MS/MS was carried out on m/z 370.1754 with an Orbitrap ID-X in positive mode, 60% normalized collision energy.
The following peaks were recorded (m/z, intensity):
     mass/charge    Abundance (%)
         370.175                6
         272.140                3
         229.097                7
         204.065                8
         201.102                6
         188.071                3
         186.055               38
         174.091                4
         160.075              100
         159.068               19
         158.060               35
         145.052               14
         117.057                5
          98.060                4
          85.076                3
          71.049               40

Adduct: [M+H]+
What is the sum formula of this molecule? C20H23N3O4
SMILES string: COc1ccc2nccc(C(=O)N3CCN(C(=O)C4CCCO4)CC3)c2c1
